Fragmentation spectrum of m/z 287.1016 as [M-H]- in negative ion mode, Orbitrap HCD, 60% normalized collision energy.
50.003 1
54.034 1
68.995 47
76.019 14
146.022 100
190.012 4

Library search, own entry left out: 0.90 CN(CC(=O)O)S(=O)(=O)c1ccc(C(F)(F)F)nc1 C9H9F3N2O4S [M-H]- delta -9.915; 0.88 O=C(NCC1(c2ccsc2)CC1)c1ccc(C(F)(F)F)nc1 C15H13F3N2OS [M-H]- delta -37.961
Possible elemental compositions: C13H15F3N2O2 (+1.1 ppm), C11H12N8O2 (+1.9 ppm), C18H18ClF (+2.7 ppm); 18 CHNOPSFCl formulas within 5 ppm
Identify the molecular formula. C13H15F3N2O2
Which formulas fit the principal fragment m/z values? 146.022 C6H3F3N-, 76.019 C5H2N-, 68.995 CF3-
Q: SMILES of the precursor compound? O=C(NCC1CCCOC1)c1ccc(C(F)(F)F)nc1
